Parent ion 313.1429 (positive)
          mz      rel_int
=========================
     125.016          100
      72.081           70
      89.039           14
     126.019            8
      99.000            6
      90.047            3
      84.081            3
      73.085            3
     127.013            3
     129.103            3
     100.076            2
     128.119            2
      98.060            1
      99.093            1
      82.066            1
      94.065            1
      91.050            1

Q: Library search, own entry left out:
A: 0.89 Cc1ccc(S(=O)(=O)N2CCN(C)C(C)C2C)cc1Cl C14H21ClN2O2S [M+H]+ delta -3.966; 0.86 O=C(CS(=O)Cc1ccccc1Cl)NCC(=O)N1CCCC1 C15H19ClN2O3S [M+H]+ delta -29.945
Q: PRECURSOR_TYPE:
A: [M+H]+
Q: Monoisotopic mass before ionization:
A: 312.1353
Q: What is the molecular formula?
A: C14H21ClN4O2
Q: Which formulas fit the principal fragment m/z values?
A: 125.016 C7H6Cl+; 90.047 C7H6+; 89.039 C7H5+; 72.081 C4H10N+
Q: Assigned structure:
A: CC(C)(N)CNC(=O)CNC(=O)NCc1ccc(Cl)cc1
Q: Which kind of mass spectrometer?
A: Bruker timsTOF Pro 2
Q: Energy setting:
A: 60 eV
Q: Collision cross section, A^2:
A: 164.6
